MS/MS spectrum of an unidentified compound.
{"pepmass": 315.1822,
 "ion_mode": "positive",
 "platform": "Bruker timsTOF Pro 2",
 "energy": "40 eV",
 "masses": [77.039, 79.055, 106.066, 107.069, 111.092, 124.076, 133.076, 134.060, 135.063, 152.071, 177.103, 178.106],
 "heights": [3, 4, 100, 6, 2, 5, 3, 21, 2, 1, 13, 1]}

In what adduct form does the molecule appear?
[M+H]+
Identify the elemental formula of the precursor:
C17H23N4O2+
What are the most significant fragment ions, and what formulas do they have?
177.103 C10H13N2O+, 134.060 C8H8NO+, 106.066 C7H8N+
Annotation, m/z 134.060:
C8H8NO+
How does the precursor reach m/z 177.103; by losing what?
C7H10N2O
Chemical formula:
C17H22N4O2
Equivalents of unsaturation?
9
Give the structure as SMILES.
CCc1ccnc(C(=O)NC(C)c2nc(C3CCCC3)no2)c1
